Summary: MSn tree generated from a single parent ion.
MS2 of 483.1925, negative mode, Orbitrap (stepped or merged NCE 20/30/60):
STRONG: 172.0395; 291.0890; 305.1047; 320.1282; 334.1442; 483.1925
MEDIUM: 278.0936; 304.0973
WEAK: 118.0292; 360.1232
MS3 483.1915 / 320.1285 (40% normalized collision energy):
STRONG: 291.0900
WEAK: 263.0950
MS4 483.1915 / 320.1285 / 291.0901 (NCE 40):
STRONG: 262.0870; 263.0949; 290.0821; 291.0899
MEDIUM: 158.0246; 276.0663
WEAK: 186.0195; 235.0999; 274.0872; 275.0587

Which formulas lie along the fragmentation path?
C29H27N2O5-, minus C9H9NO2 gives C20H18NO3-, minus C2H5 gives C18H13NO3-
Which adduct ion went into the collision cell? [M-H]-
Based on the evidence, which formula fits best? C29H28N2O5
Propose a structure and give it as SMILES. C(C(=O)Nc1ccccc1OC)n1cc(C(=O)c2ccc(CC)cc2)c(=O)c2cc(OCC)ccc21
